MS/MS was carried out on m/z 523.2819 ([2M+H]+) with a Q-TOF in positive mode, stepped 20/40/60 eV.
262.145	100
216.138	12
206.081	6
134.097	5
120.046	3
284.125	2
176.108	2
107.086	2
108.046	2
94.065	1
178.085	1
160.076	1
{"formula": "C15H19NO3", "precursor_ion": "C30H39N2O6+", "fragments": "262.145 C15H20NO3+, 216.138 C14H18NO+, 206.081 C11H12NO3+, 134.097 C9H12N+, 120.046 C7H6NO+", "smiles": "CC1CC1C(=O)Nc1ccc(C(C)(C)C(=O)O)cc1"}
